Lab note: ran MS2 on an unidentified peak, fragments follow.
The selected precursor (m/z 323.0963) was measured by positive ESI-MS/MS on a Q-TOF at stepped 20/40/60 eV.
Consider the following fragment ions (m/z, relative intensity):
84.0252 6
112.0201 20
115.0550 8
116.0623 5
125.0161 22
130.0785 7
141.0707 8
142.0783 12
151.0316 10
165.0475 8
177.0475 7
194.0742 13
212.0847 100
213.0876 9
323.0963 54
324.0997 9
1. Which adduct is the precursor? [M+H]+
2. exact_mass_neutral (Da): 322.0884
3. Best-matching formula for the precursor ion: C16H17ClFN2O2+
4. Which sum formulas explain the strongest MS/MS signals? 116.0623 C9H8+, 112.0201 C5H3FNO+, 84.0252 C4H3FN+
5. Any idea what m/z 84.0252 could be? C4H3FN+
6. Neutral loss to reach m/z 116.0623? C7H9ClFN2O2
7. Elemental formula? C16H16ClFN2O2
8. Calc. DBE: 9
9. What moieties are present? amide, alcohol, benzene ring, pyrrolidine, aryl fluoride, aryl chloride
10. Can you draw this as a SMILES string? c1(Cl)ccc(C2CN(C(=O)c3cc(F)c[nH]3)CC2CO)cc1
11. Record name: [(3S,4R)-4-(4-chlorophenyl)-1-(4-fluoro-1H-pyrrole-2-carbonyl)pyrrolidin-3-yl]methanol
